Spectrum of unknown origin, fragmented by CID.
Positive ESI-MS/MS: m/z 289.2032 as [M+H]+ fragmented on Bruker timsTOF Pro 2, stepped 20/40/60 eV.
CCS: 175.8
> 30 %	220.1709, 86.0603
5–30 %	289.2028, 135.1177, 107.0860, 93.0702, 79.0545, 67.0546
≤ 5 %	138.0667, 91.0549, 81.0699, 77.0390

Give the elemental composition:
C16H24N4O
Give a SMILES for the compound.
C1C2CC(NC(=O)CCCn3cncn3)C1C1CCCC21
